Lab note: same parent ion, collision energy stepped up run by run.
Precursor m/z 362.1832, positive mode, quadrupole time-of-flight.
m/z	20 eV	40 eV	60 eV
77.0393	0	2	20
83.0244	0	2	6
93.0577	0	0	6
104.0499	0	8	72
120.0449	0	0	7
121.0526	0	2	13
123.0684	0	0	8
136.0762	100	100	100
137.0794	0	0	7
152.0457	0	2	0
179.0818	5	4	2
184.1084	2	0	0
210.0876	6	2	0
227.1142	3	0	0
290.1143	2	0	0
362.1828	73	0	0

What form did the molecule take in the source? [M+H]+
Fragment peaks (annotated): 136.0762 C8H10NO+; 121.0526 C5H5N4+; 104.0499 C7H6N+; 77.0393 C6H5+
Which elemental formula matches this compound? C17H23N5O4
Any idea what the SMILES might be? COc1cc(CCNC(=O)N2CC(C)OC(c3nc(C)no3)C2)ccn1
